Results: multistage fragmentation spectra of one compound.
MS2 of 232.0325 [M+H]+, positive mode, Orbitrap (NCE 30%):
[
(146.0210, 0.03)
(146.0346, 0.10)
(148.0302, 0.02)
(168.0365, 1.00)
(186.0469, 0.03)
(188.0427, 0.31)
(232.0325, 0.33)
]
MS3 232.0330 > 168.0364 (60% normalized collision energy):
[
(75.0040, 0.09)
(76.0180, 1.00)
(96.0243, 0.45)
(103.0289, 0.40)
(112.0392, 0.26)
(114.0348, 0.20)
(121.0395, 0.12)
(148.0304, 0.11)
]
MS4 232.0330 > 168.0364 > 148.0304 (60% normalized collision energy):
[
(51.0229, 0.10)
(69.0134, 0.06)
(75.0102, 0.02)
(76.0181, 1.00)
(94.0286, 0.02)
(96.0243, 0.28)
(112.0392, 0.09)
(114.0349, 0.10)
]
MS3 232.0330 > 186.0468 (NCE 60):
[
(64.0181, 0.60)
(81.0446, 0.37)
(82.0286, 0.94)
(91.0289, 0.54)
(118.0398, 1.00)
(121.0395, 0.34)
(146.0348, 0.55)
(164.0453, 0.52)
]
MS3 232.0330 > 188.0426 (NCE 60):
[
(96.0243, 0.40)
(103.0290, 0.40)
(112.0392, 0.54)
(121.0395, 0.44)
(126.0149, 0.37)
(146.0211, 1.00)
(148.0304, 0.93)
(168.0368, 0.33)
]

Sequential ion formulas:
C8H5F3N3O2+ -(CHFO2)-> C7H4F2N3+ -(FH)-> C7H3FN3+
C8H5F3N3O2+ -(CO2)-> C7H5F3N3+
What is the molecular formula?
C8H4F3N3O2
Which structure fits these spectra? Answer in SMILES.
O=C(O)c1nnc2c(C(F)(F)F)cccn12
